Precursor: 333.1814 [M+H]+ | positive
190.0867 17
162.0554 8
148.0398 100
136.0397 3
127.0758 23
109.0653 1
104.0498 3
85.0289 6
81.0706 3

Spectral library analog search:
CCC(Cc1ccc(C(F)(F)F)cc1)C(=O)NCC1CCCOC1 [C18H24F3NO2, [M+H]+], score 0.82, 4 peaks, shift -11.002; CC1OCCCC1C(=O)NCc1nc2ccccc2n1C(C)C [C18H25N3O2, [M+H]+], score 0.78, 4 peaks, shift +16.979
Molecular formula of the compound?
C18H24N2O4
Elemental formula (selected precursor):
C18H25N2O4+
Label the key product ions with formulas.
190.0867 C11H12NO2+; 148.0398 C8H6NO2+; 127.0758 C7H11O2+
What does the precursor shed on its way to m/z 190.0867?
C7H13NO2
What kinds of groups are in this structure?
amide, benzene ring
Identify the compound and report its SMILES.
C(NC(=O)CCC1CCCO1)(c1ccc2[nH]c(=O)oc2c1)C(C)C
Which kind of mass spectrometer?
Bruker timsTOF Pro 2
Which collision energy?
40 eV
Collision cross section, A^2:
188.1
